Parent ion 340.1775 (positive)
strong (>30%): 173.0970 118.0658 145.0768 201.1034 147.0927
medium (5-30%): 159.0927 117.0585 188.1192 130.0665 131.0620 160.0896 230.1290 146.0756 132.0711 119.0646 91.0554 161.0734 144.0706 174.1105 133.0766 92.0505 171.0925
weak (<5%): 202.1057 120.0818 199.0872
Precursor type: [M+H]+
Suggest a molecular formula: C18H21N5O2
Please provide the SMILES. O=C1CC(NCc2nc(C3CC3)no2)C(c2cccnc2)N1C1CC1
Instrument: Bruker timsTOF Pro 2
Which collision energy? 40 eV
Collision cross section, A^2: 182.7
